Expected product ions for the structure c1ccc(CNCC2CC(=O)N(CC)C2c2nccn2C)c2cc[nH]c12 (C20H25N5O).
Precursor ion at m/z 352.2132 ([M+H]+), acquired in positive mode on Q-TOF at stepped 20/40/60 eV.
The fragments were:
**intense, > 30 %** 130.066
**moderate, 5–30 %** 149.072	223.156	352.214
**faint, ≤ 5 %** 83.061	103.055	112.076	307.156
Ion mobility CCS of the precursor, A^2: 180.1
